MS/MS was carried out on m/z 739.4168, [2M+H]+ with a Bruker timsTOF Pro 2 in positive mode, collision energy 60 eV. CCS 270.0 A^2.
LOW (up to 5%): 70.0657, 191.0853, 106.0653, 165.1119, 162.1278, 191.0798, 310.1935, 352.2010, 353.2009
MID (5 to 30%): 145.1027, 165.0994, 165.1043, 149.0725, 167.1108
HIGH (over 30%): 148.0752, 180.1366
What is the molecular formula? C21H27N3O3
Major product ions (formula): 180.1366 C11H18NO+; 149.0725 C8H9N2O+; 148.0752 C9H10NO+; 145.1027 C11H13+; 70.0657 C4H8N+
Can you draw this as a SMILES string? CC(=O)Nc1cccc(CNC(=O)NCC(CO)Cc2ccc(C)cc2)c1
